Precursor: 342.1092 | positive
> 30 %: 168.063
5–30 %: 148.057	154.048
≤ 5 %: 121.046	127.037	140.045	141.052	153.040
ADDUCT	[M+H]+
FORMULA	C15H17F2N3O2S
FRAGMENTS	168.063 C9H8F2N+; 154.048 C8H6F2N+
SMILES	CCn1cc(S(=O)(=O)N2CCCc3cc(F)cc(F)c32)nc1C
INSTRUMENT	Bruker timsTOF Pro 2
COLLISION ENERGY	60 eV
